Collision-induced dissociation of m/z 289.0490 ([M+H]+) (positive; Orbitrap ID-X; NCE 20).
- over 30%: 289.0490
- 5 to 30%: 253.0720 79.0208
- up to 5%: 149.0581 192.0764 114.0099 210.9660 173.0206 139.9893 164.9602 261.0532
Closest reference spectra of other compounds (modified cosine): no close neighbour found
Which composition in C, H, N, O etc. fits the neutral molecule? C13H9ClN4O2
Resolved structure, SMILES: c1cncc(Cl)c1C(=O)Nc1ccc2[nH]c(=O)[nH]c2c1
